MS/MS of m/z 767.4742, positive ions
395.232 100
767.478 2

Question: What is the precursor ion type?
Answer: [2M+Na]+
Question: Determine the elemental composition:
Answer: C22H32N2O3
Question: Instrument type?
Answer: Bruker timsTOF Pro 2
Question: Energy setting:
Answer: stepped 20/40/60 eV
Question: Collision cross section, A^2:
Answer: 283.7
